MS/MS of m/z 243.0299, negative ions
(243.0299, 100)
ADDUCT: [M-H]-
FORMULA: C13H8O5
INSTRUMENT: Orbitrap ID-X
COLLISION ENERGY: NCE 20%
